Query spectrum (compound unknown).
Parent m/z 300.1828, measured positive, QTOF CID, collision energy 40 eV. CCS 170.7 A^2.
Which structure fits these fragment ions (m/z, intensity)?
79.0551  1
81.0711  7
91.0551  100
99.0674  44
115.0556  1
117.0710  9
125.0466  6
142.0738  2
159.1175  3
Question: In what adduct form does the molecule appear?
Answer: [M+H]+
Question: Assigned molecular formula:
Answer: C16H21N5O
Question: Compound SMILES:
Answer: Cn1ncnc1NC(=O)NC(c1ccccc1)C1CCCC1
